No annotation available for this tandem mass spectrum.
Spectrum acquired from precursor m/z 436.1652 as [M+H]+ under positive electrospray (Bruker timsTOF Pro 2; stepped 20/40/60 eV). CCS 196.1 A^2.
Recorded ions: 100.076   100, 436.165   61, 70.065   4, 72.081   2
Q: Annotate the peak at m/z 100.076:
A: C5H10NO+
Q: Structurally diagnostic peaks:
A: 100.076 = methylene-morpholinium
Q: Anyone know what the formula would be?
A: C19H25N5O5S
Q: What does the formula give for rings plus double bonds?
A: 10
Q: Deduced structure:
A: CNS(=O)(=O)c1cc(C(=O)Nc2ccc(NC(=O)CN3CCOCC3)cc2)n(C)c1
Q: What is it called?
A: 1-methyl-4-(methylsulfamoyl)-N-{4-[2-(morpholin-4-yl)acetamido]phenyl}-1H-pyrrole-2-carboxamide
